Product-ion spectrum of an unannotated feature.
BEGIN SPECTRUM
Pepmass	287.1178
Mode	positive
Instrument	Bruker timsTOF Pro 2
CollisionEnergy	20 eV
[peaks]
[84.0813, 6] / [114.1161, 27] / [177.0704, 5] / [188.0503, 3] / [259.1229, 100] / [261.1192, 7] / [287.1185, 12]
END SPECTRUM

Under [M+H]+, neutral M equals 287.1178 - 1.0073 = 286.1105 Da.
Elemental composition C11H18N4O3S (+2.0 ppm, RDBE 5), picked from 32 formulas within 10 ppm.
Working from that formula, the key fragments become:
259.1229 C10H19N4O2S+, loss of carbon monoxide (CO)
188.0503 C6H10N3O2S+, loss of C5H9NO
177.0704 C6H13N2O2S+, loss of C5H6N2O
114.1161 C6H14N2+, loss of C5H5N2O3S
84.0813 C5H10N+, loss of C6H9N3O3S
Here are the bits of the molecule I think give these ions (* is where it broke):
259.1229 *NCCN(C(*)C(C)C)S(=O)(=O)c1ccnn1C
188.0503 *CCN(*)S(=O)(=O)c1ccnn1C
Structure: CC(C)C1C(=O)NCCN1S(=O)(=O)c1ccnn1C (C11H18N4O3S).
